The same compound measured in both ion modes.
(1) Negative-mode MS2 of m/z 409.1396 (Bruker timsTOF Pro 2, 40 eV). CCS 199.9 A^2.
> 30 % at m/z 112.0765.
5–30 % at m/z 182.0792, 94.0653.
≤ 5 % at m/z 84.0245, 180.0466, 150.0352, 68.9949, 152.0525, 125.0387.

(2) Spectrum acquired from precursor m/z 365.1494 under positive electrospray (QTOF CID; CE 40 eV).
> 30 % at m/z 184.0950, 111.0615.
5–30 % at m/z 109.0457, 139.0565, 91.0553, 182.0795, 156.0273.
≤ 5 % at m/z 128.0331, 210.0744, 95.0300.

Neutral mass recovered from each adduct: 364.1414 from 409.1396 as [M+HCOO]-; 364.1421 from 365.1494 as [M+H]+.
formula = C16H20F4N2O3
fragments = from the [M+HCOO]- precursor, 180.0466 C9H7FNO2-; 112.0765 C6H10NO-; 94.0653 C6H8N-
smiles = CC1(C)CN(C(=O)NCc2ccc(CO)c(F)c2)CC(C(F)(F)F)O1
